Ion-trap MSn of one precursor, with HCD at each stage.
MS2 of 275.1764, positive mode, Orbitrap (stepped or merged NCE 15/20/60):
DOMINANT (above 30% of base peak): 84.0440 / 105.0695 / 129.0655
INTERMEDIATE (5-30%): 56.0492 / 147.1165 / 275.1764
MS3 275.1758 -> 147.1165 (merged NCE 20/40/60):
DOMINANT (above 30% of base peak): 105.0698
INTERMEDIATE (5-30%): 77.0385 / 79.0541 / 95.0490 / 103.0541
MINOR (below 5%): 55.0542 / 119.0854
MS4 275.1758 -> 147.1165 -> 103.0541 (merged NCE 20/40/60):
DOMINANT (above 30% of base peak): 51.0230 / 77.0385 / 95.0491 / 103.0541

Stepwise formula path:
C16H23N2O2+ -(C5H8N2O2)-> C11H15+ -(C3H8)-> C8H7+
What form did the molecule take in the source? [M+H]+
Elemental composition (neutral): C16H22N2O2
Candidate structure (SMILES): Cc1ccccc1CC(C)(C)NC(=O)C1CCC(=O)N1
